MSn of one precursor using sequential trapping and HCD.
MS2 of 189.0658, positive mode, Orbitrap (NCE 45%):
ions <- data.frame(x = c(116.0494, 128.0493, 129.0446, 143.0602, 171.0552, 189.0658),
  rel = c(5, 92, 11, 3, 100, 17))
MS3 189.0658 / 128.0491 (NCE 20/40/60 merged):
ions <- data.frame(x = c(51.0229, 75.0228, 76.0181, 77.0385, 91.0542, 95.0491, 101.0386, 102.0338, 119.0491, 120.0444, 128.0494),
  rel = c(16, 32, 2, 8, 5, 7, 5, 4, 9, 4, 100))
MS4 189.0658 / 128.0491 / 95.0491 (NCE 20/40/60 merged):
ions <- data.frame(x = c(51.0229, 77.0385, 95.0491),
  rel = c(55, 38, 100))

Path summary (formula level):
C10H9N2O2+, minus CH3NO2 gives C9H6N+
Adduct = [M+H]+
Formula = C10H8N2O2
Smiles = Nc1c(C(=O)O)cnc2ccccc12
